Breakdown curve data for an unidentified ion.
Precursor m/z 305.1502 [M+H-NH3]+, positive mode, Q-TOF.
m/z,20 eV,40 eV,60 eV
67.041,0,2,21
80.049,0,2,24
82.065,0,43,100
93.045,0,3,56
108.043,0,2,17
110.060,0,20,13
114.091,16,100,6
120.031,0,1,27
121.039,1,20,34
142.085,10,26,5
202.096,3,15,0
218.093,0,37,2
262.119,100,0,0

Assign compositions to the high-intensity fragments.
142.085 C7H12NO2+, 121.039 C6H5N2O+, 114.091 C6H12NO+, 110.060 C6H8NO+, 108.043 C6H6NO+, 93.045 C5H5N2+, 82.065 C5H8N+, 80.049 C5H6N+
Q: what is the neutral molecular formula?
C16H23N3O4
Predicted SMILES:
COCC1(C(N)=O)CCCN1C(=O)c1cccnc1OC(C)C
